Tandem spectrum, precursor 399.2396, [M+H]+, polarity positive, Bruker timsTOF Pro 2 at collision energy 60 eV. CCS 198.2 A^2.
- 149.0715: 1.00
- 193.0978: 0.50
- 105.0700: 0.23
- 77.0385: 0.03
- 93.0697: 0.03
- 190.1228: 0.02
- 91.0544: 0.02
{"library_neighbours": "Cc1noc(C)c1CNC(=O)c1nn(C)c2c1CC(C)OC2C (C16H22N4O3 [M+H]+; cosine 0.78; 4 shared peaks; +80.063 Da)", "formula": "C22H30N4O3", "fragments": "193.0978 C10H13N2O2+, 149.0715 C8H9N2O+, 105.0700 C8H9+", "groups": "amide; tertiary amine; benzene ring; morpholine; pyrazole", "smiles": "C1CN(Cc2ccccc2CNC(=O)c2nn(C)c3c2CC(C)OC3C)CCO1"}
